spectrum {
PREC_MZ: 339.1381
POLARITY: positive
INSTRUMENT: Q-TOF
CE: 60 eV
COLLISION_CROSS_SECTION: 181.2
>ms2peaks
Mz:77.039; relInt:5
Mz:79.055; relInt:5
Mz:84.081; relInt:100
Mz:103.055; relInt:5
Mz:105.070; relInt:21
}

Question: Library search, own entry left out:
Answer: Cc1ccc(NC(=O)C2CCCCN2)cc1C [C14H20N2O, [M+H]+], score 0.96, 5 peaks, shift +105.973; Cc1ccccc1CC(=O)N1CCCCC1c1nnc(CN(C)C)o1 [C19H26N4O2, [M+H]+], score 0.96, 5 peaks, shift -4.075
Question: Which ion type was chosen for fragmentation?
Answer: [M+H]+
Question: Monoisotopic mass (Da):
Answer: 338.1300
Question: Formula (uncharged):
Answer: C16H22N2O4S
Question: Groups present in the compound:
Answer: amide, lactam, sulfone, benzene ring
Question: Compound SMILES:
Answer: Cc1ccc(S(=O)(=O)CC(=O)NC2CCCCNC2=O)cc1C
Question: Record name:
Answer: 2-(3,4-dimethylbenzenesulfonyl)-N-(2-oxoazepan-3-yl)acetamide
